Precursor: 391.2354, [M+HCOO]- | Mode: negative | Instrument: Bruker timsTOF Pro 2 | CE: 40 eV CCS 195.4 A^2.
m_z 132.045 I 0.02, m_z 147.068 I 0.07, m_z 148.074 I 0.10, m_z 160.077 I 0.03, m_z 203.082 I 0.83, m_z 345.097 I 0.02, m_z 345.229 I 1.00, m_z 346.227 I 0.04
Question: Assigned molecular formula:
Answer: C19H30N4O2
Question: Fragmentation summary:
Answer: 345.229 C19H29N4O2-; 203.082 C11H11N2O2-; 160.077 C10H10NO-
Question: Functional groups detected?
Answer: amide; tertiary amine; urea; benzene ring; piperazine
Question: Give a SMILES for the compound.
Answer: CC(=O)Nc1ccc(CCNC(=O)N2CCN(CC(C)C)CC2)cc1
